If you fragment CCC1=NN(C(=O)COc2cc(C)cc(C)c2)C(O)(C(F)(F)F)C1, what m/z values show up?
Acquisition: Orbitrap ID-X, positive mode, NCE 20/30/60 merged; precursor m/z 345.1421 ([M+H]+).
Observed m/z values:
msms = {105.069: (39, "C8H9+"), 123.080: (29, "C8H11O+"), 135.080: (100, "C9H11O+"), 163.074: (23, "C10H11O2+"), 165.063: (20, "C6H8F3N2+"), 183.074: (56, "C6H10F3N2O+"), 195.074: (24, "C7H10F3N2O+"), 223.069: (20, "C8H10F3N2O2+")}
